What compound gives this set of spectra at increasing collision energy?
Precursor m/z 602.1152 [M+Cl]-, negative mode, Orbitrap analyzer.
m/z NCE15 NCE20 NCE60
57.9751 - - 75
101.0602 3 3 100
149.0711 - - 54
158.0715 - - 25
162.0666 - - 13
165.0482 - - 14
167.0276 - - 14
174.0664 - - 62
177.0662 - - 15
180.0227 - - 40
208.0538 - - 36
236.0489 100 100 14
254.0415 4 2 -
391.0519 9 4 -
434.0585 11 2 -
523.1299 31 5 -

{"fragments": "101.0602 C5H9O2-; 57.9751 CNS-", "formula": "C23H29N5O8S2", "class": "Organoheterocyclic compounds > Lactams > Beta lactams", "smiles": "N(C(=O)C(=CCC)c1csc(N)n1)C1C(=O)N2C(C(=O)OCOC(=O)C(C)(C)C)=C(COC(N)=O)CSC12", "name": "Cefcapene pivoxil"}
